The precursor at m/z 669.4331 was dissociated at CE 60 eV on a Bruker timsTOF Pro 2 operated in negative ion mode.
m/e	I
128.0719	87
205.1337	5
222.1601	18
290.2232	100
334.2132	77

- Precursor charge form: [2M-H]-
- Top-ranked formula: C18H29N3O3
- Main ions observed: 334.2132 C18H28N3O3-, 290.2232 C17H28N3O-, 128.0719 C6H10NO2-
- Give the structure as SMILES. Cc1nn(CC(C)C)c(C)c1CCC(=O)N1CCCC(C(=O)O)C1
